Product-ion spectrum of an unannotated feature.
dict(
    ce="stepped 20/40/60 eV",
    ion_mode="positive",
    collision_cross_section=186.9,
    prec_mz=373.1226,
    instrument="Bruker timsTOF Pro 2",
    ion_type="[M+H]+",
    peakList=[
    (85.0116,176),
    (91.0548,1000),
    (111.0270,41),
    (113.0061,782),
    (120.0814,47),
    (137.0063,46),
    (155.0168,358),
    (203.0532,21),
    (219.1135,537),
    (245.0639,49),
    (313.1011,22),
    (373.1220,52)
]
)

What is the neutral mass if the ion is [M+H]+? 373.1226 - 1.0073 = 372.1153 Da.
126 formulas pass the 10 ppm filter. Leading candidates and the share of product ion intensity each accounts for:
C12H20N8O2S2 +0.7 ppm, 99%
C10H22FN6O4PS +2.2 ppm, 100%
C19H20N2O4S +2.5 ppm, 100%
Parsimony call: C19H20N2O4S (+2.5 ppm, RDBE 11) beats C10H22FN6O4PS, which covers the fragments equally but needs more heteroatom kinds.
Given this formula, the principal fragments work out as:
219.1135 C12H15N2O2+, loss of C7H6O2S
155.0168 C7H7O2S+, loss of C12H14N2O2
137.0063 C7H5OS+, loss of C12H16N2O3
120.0814 C8H10N+, loss of C11H11NO4S
111.0270 C6H7S+, loss of C13H14N2O4
91.0548 C7H7+, loss of C12H14N2O4S; benzyl/tropylium
85.0116 C4H5S+, loss of C15H16N2O4
Product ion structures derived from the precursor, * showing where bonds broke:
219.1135 *NC(=O)C1CC(=O)N(Cc2ccccc2)C1
155.0168 *C(CC(=O)O)c1cccs1
137.0063 *C(=O)CC(*)c1cccs1
120.0814 *CN(*)Cc1ccccc1
Annotated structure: 3-[(1-benzyl-5-oxopyrrolidin-3-yl)formamido]-3-(thiophen-2-yl)propanoic acid (C19H20N2O4S), O=C(O)CC(NC(=O)C1CC(=O)N(Cc2ccccc2)C1)c1cccs1
